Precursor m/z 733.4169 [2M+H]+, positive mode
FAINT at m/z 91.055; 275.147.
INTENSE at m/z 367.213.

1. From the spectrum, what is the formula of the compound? C21H26N4O2
2. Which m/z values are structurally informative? 91.055 = benzyl/tropylium
3. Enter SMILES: COc1ccc(C(=O)N2CCC3(CCN(Cc4ccccc4)C3)CC2)nn1
4. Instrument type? Bruker timsTOF Pro 2
5. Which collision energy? stepped 20/40/60 eV
6. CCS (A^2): 271.8
